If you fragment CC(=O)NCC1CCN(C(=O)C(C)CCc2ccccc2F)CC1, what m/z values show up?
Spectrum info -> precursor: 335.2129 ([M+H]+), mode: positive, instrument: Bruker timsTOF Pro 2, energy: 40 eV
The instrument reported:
Tall (>30%): 109.0457; 98.0972
Medium (5-30%): 157.1345
Short (<5%): 140.1079
